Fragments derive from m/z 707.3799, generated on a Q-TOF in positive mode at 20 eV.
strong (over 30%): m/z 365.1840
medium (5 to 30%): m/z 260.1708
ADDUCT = [2M+Na]+
FORMULA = C20H26N2O3
